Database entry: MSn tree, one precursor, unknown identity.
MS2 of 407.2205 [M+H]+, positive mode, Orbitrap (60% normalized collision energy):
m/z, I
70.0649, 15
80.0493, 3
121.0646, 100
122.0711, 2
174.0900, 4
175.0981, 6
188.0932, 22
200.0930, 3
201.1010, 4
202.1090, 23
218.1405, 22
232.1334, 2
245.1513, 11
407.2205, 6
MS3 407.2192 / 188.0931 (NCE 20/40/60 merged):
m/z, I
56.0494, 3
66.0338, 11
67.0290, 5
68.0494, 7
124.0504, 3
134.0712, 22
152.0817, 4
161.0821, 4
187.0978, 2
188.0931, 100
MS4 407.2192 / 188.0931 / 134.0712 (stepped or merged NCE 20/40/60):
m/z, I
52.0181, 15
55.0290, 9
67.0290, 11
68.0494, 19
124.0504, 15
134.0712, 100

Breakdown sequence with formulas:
C22H27N6O2+, minus C13H17NO2 gives C9H10N5+, minus C2H2N2 gives C7H8N3+
- Which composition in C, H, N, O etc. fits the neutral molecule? C22H26N6O2
- Tentative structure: COc1ccc(CCC(=O)N2CCN(c3cnn4c(C5CC5)nnc4c3)CC2)cc1
- What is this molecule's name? 1-(4-{3-CYCLOPROPYL-[1,2,4]TRIAZOLO[4,3-B]PYRIDAZIN-7-YL}PIPERAZIN-1-YL)-3-(4-METHOXYPHENYL)PROPAN-1-ONE
